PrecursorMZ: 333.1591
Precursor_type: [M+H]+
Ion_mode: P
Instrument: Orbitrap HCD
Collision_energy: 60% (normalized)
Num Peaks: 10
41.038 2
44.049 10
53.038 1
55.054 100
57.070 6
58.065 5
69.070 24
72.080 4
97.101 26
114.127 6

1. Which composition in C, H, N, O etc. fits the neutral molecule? C13H24N4O4S
2. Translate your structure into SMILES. CC(C)CC(C)(CN)NS(=O)(=O)c1cn(C)c(=O)n(C)c1=O
